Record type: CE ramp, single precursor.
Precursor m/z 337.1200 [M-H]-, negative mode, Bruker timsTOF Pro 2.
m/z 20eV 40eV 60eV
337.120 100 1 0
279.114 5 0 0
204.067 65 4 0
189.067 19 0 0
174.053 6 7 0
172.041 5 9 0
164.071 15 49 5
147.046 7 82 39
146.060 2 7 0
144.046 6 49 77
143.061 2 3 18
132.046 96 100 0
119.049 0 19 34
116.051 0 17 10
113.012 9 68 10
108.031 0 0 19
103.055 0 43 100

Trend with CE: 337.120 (C19H17N2O4-) dominant early, 103.055 (C8H7-) dominant late.
formula	C19H18N2O4
smiles	N#CCc1ccc(OCC(=O)NC(Cc2ccccc2)C(=O)O)cc1
name	2-{2-[4-(cyanomethyl)phenoxy]acetamido}-3-phenylpropanoic acid
